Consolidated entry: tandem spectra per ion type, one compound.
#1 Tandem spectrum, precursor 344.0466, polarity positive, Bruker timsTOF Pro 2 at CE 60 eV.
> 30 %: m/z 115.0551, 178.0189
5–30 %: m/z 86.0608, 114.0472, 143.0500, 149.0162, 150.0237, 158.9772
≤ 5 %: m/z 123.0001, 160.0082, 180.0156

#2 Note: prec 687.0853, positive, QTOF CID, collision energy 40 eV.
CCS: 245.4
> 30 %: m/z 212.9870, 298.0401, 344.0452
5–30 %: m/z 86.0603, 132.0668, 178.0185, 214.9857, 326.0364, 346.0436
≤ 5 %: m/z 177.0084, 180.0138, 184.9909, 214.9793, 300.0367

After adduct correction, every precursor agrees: 343.0393 from 344.0466 as [M+H]+; 343.0390 from 687.0853 as [2M+H]+.
Based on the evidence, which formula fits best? C15H15Cl2NO4. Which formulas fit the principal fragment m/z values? from the [2M+H]+ precursor, 344.0452 C15H16Cl2NO4+; 298.0401 C14H14Cl2NO2+; 212.9870 C10H7Cl2O+; 132.0668 C5H10NO3+; 86.0603 C4H8NO+. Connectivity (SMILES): O=C(O)C1COCCN1C(=O)C1CC1c1ccc(Cl)c(Cl)c1. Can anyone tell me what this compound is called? 4-[2-(3,4-dichlorophenyl)cyclopropanecarbonyl]morpholine-3-carboxylic acid.
